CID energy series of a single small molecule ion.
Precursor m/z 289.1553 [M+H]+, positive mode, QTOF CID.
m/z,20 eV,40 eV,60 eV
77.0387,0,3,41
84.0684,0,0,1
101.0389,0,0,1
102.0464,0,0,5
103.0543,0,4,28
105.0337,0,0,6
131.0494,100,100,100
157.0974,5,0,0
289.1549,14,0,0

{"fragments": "131.0494 C9H7O+; 103.0543 C8H7+; 77.0387 C6H5+", "formula": "C16H20N2O3", "smiles": "O=C(O)CCN1CCN(Cc2cc3ccccc3o2)CC1"}
